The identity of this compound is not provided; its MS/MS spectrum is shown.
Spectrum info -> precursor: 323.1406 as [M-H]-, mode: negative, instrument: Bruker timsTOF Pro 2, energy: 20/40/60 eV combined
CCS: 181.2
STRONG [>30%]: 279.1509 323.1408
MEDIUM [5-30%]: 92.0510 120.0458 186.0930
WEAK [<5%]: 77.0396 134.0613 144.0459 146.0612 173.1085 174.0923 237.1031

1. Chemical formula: C19H20N2O3
2. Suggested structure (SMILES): O=C(O)c1cccc(C(=O)N2CCCC(Nc3ccccc3)C2)c1
